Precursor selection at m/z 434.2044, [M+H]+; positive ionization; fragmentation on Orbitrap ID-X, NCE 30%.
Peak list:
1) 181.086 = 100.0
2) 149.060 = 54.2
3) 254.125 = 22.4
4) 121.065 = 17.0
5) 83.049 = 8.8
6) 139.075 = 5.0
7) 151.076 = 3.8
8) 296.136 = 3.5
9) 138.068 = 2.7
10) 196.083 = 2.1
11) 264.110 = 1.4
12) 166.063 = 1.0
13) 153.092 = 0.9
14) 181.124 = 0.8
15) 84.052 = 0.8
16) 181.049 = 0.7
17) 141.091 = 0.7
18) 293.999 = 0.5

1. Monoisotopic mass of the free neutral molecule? 433.1961
2. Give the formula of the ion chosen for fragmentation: C20H28N5O6+
3. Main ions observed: 254.125 C10H16N5O3+; 181.086 C10H13O3+; 149.060 C9H9O2+; 139.075 C8H11O2+; 121.065 C8H9O+
4. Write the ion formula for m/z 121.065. C8H9O+
5. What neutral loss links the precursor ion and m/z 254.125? C10H12O3
6. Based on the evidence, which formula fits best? C20H27N5O6
7. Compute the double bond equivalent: 10
8. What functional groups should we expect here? alcohol; methoxy; benzene ring; imidazole; pyrimidine
9. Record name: Sdz mks 492
10. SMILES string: Cn1c(=O)n(C)c(=O)c2c1nc(NC(CO)c1ccc(OC)c(OC)c1)n2CCOC
